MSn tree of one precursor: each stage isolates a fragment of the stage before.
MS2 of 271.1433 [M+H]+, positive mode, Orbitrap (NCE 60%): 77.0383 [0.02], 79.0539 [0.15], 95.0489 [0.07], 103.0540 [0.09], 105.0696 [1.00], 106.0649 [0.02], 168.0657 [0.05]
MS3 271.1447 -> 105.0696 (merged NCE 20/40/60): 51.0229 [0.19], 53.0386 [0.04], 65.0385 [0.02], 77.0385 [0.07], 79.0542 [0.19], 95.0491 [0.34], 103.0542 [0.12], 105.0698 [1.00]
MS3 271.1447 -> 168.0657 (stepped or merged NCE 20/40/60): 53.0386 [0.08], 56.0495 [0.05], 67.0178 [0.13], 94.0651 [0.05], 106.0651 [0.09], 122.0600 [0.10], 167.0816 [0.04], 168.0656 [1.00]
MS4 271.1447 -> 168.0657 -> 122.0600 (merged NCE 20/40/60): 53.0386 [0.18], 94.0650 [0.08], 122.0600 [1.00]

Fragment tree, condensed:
C16H19N2O2+ -(C8H10N2O2)-> C8H9+
Which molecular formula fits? C16H18N2O2. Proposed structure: Cc1ccccc1CNC(=O)c1cn(C)c(C)cc1=O.
